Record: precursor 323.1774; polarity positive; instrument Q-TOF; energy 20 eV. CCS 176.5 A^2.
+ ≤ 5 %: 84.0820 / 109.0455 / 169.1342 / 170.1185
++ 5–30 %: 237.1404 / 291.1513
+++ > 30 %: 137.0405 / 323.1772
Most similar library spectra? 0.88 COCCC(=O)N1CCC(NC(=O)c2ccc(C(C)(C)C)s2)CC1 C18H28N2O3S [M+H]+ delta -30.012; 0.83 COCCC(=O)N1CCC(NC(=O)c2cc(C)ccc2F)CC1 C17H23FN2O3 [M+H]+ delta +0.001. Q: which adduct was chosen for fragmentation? [M+H]+. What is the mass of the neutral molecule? 322.1693. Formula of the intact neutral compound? C17H23FN2O3. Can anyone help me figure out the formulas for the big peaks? 291.1513 C16H20FN2O2+; 237.1404 C13H18FN2O+; 137.0405 C8H6FO+. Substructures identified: amide; methoxy; benzene ring; piperidine; aryl fluoride. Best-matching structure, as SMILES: COCCC(=O)N1CCC(NC(=O)c2ccc(F)cc2C)CC1.
